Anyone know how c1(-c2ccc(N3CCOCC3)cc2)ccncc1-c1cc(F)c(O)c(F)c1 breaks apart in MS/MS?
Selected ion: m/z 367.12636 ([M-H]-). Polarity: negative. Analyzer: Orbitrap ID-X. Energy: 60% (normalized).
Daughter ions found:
mass=43.01862, height=15
mass=263.07254, height=15
mass=281.06500, height=13
mass=289.07730, height=18
mass=295.07753, height=45
mass=296.07563, height=93
mass=301.07703, height=16
mass=309.08293, height=92
mass=321.08325, height=100
mass=323.09840, height=68
mass=367.12482, height=64
